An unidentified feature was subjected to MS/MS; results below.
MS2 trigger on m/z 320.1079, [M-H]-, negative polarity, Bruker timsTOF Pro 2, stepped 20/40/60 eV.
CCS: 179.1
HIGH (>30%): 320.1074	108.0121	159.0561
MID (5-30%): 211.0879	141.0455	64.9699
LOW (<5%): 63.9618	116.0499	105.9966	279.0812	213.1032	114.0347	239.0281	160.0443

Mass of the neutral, [M-H]- basis: 320.1079 + 1.0073 = 321.1152 Da
There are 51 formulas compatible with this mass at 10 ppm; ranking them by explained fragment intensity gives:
C15H19N3O3S +1.4 ppm, 99%
C7H21ClFN7O2S +0.5 ppm, 98%
C13H13F2N7O +0.7 ppm, 91%
Formula C15H19N3O3S matches the most product ion signal (+1.4 ppm, 8 rings plus double bonds).
Consistent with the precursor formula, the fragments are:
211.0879 C13H11N2O-, loss of C2H7NO2S
159.0561 C9H7N2O-, loss of C6H11NO2S
141.0455 C9H5N2-, loss of C6H13NO3S
116.0499 C8H6N-, loss of C7H12N2O3S
108.0121 C2H6NO2S-, loss of C13H12N2O
64.9699 HO2S-, loss of C15H17N3O
63.9618 O2S-, loss of C15H18N3O
Observed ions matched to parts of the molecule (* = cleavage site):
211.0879 *C1CCN(C(=O)c2cccc3cc[nH]c23)C1
159.0561 *N(*)C(=O)c1cccc2cc[nH]c12
116.0499 *c1cccc2cc[nH]c12
108.0121 *S(=O)(=O)NCC
This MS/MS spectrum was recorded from CCNS(=O)(=O)C1CCN(C(=O)c2cccc3cc[nH]c23)C1, which has the formula C15H19N3O3S.
